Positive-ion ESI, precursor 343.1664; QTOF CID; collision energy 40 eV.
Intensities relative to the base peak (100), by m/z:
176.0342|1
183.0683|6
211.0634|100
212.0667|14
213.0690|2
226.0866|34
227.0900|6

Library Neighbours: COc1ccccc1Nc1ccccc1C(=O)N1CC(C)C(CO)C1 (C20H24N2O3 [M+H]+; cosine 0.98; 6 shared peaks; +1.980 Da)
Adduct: [M+H]+
Formula: C19H22N2O4
Fragments: 226.0866 C14H12NO2+, 211.0634 C13H9NO2+, 183.0683 C12H9NO+
Smiles: COc1ccccc1Nc1ccccc1C(=O)NCC1(O)CCOC1
Name: N-[(3-hydroxyoxolan-3-yl)methyl]-2-[(2-methoxyphenyl)amino]benzamide
